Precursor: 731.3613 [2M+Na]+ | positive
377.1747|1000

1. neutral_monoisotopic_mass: 354.1856
2. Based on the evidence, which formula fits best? C20H23FN4O
3. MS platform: Bruker timsTOF Pro 2
4. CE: 20/40/60 eV combined
5. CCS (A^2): 281.8
